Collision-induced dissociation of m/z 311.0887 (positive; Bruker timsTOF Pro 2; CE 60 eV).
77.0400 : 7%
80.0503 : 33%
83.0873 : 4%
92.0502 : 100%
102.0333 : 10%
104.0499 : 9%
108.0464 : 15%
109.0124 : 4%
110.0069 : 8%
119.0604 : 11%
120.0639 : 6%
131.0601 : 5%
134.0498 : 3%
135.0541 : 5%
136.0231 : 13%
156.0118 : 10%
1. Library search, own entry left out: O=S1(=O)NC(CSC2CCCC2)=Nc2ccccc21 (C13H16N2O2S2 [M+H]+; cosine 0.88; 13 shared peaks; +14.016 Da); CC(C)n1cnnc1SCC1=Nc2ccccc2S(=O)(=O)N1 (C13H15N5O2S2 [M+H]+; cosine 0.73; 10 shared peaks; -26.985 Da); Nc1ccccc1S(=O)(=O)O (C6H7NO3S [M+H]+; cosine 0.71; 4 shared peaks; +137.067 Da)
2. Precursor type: [M+H]+
3. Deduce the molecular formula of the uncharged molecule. C14H18N2O2S2
4. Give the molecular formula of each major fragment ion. 156.0118 C6H6NO2S+, 136.0231 C7H6NS+, 119.0604 C7H7N2+
5. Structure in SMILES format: O=S1(=O)NC(CSC2CCCCC2)=Nc2ccccc21
